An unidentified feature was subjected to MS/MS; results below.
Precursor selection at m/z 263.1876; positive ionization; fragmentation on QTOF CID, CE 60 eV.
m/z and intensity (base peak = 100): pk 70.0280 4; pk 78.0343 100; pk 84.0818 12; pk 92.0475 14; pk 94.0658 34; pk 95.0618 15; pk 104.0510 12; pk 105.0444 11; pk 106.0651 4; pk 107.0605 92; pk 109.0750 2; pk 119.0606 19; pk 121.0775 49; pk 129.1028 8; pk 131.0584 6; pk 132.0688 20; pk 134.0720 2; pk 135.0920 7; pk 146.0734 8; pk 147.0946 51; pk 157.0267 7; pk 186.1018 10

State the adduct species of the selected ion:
[M+H]+
Give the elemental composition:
C14H22N4O
Which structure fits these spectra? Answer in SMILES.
CN(C)CC(=O)N1CCCN(c2ccccn2)CC1
